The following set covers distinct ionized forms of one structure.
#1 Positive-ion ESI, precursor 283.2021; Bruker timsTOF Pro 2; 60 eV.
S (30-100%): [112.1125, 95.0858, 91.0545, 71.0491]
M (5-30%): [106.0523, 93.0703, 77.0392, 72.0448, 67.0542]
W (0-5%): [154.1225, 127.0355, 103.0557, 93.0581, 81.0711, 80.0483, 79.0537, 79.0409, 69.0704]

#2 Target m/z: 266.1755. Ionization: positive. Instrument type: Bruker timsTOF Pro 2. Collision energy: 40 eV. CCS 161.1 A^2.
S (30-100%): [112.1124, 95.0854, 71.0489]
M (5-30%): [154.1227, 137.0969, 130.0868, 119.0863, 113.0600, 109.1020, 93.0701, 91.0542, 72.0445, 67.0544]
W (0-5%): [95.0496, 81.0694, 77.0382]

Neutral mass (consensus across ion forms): 282.1948 from 283.2021 as [M+H]+; 282.1948 from 266.1755 as [M+H-NH3]+
1. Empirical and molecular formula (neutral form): C15H26N2O3
2. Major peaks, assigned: from the [M+H]+ precursor, 112.1125 C7H14N+, 95.0858 C7H11+, 91.0545 C7H7+, 71.0491 C4H7O+, 67.0542 C5H7+
3. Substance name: 3-cyclohexyl-3-[2-(oxolan-2-yl)acetamido]propanamide
4. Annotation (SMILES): NC(=O)CC(NC(=O)CC1CCCO1)C1CCCCC1
